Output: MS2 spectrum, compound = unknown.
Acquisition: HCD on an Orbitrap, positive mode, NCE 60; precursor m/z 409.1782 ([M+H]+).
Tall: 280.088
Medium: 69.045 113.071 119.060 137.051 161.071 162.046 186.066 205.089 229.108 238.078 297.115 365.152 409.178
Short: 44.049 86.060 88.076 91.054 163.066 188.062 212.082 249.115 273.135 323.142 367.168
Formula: C21H21FN6O2
Smiles: CC(=O)c1cccc(Nc2nc(Nc3cccc(F)c3)nc(N3CCOCC3)n2)c1
